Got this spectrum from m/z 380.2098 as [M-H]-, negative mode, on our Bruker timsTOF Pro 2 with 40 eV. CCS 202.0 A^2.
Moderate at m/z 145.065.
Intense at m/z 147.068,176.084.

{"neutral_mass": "381.2165", "candidate_formulas": "C21H27N5O2 (+1.6 ppm), C18H33F2NO3S (+5.7 ppm), C16H25F2N9 (-7.9 ppm); 35 CHNOPSFCl formulas within 10 ppm", "formula": "C21H27N5O2", "fragments": "147.068 C7H7N4-; 145.065 C10H9O-", "smiles": "O1CCC(CNc2ccc3nnc(CC)n3n2)(c2ccc(OCC)cc2)CC1"}
